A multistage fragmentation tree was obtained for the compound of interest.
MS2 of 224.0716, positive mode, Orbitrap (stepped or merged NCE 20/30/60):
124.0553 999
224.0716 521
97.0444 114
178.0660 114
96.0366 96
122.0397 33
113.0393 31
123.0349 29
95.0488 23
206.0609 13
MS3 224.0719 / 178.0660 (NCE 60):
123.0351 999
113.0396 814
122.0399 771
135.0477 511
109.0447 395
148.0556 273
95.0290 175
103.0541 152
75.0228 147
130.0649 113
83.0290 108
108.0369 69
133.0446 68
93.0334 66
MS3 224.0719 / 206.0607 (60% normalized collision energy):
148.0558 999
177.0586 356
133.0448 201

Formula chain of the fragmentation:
C11H11FNO3+, minus CH2O2 gives C10H9FNO+
C11H11FNO3+, minus H2O gives C11H9FNO2+
How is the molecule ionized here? [M+H]+. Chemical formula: C11H10FNO3. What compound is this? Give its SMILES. O=C(O)C1CC(=O)N(c2ccc(F)cc2)C1.
